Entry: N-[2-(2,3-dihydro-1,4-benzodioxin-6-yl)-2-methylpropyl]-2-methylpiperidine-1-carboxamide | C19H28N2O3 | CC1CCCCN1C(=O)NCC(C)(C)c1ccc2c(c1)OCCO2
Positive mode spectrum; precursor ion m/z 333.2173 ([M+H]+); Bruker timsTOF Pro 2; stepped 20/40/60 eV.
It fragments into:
Mass	Intensity	assignment
83.0857	85	C6H11+
98.0968	131	C6H12N+
100.1125	358	C6H14N+
123.0443	23	C7H7O2+
126.0919	1000	C7H12NO+
136.0525	20	C8H8O2+
143.1184	120	C7H15N2O+
149.0604	276	C9H9O2+
163.0757	29	C10H11O2+
191.1075	106	C12H15O2+
197.1657	28	C11H21N2O+
333.2178	849	C19H29N2O3+
CCS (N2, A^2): 179.7
